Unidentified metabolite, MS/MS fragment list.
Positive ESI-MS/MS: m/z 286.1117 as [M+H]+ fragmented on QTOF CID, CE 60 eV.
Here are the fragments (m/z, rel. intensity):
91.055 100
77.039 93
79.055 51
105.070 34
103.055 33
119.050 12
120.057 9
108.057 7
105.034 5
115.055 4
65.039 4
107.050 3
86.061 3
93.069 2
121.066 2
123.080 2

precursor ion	C13H20NO4S+
fragments	119.050 C8H7O+, 105.070 C8H9+, 103.055 C8H7+, 91.055 C7H7+, 77.039 C6H5+
formula	C13H19NO4S
rdbe	5
smiles	COc1cc(C)c(C)cc1S(=O)(=O)N1CCOCC1
name	4-(2-methoxy-4,5-dimethylbenzenesulfonyl)morpholine
